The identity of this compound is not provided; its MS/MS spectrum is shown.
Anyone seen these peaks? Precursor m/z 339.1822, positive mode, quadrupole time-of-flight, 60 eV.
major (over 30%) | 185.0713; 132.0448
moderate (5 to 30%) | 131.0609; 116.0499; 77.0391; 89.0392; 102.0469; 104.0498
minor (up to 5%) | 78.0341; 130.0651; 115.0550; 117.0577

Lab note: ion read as [M+H]+, so M = 339.1822 - 1.0073 = 338.1749 Da.
Accurate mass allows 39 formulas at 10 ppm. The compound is C19H22N4O2 (+1.9 ppm, 11 rings plus double bonds).
Explaining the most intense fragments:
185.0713 C11H9N2O+, loss of C8H14N2O
131.0609 C8H7N2+, loss of C11H16N2O2
89.0392 C7H5+, loss of C12H18N4O2
77.0391 C6H5+, loss of C13H18N4O2; phenyl
Answer: 5-(3-ethoxycyclobutyl)-3-{3-[(2-methyl-1H-imidazol-1-yl)methyl]phenyl}-1,2,4-oxadiazole; C19H22N4O2; C1(OCC)CC(c2nc(-c3cccc(Cn4ccnc4C)c3)no2)C1
